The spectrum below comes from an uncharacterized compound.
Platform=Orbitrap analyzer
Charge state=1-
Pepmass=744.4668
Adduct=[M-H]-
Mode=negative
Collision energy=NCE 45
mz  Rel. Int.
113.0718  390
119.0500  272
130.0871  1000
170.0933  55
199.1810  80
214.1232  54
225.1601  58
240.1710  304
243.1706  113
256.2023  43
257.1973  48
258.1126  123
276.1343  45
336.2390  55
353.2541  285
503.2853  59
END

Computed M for [M-H]-: 744.4668 + 1.0073 = 745.4741
At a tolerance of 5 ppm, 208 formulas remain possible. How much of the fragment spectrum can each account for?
C44H61F2N5O3 -0.2 ppm, 100%
C38H63N7O8 +0.4 ppm, 100%
C35H63F3N9O3P -0.4 ppm, 100%
C36H63ClF3N9O2 -0.6 ppm, 100%
Coverage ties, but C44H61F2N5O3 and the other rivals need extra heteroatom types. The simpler C38H63N7O8 is right (+0.4 ppm; RDBE 11).
Given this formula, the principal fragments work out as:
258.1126 C15H16NO3-, loss of C23H46N6O5
243.1706 C12H23N2O3-, loss of C26H39N5O5
240.1710 C12H22N3O2-, loss of C26H40N4O6
225.1601 C12H21N2O2-, loss of C26H41N5O6
214.1232 C14H16NO-, loss of C24H46N6O7
199.1810 C11H23N2O-, loss of C27H39N5O7
130.0871 C6H12NO2-, loss of C32H50N6O6
119.0500 C8H7O-, loss of C30H55N7O7
113.0718 C5H9N2O-, loss of C33H53N5O7
Substructures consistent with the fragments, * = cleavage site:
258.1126 *C(=O)C(NC(=O)C(*)Cc1ccc(O)cc1)C(C)CC
243.1706 *NC(C(=O)NC(CC(C)C)C(=O)O)C(C)CC
240.1710 *C(=O)C(NC(=O)C(N)CCCCN)C(C)CC
130.0871 *NC(CC(C)C)C(=O)O
Annotated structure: Neuromedin N (C38H63N7O8), CCC(C)C(NC(=O)C(Cc1ccc(O)cc1)NC(=O)C1CCCN1C(=O)C(NC(=O)C(N)CCCCN)C(C)CC)C(=O)NC(CC(C)C)C(=O)O
What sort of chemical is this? Organic acids and derivatives > Carboxylic acids and derivatives > Amino acids, peptides, and analogues
